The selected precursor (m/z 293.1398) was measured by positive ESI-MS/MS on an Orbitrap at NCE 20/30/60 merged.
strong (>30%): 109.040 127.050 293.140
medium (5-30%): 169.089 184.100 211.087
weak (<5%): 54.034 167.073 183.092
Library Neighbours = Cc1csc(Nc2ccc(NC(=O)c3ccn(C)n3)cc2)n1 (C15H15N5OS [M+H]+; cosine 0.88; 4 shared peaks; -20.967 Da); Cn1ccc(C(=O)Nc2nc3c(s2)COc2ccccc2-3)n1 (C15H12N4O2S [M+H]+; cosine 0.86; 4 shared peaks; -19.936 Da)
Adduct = [M+H]+
Formula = C17H16N4O
Smiles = Cn1ccc(C(=O)Nc2ccc(Cc3ccncc3)cc2)n1
